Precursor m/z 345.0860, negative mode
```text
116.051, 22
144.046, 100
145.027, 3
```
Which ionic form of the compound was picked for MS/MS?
[M-H]-
Assigned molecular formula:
C18H13F3N2O2
Notes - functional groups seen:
amide; benzene ring; pyridine; trifluoromethyl
2D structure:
O=C(NCc1cccc(C(F)(F)F)c1)c1cc(=O)[nH]c2ccccc12
MS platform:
Bruker timsTOF Pro 2
Which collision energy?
40 eV
CCS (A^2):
179.6
